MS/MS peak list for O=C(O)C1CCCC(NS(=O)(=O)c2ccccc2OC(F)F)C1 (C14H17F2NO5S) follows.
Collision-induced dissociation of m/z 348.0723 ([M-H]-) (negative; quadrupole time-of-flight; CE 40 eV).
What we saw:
172.008; 100 C6H6NO3S- | 204.034; 50 C7H10NO4S- | 124.077; 32 C7H10NO- | 298.076; 27 C13H16NO5S- | 254.087; 21 C12H16NO3S- | 280.065; 20 C13H14NO4S- | 153.997; 15 C6H4NO2S- | 222.004; 4 C7H6F2NO3S-
Ion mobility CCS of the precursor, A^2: 169.9
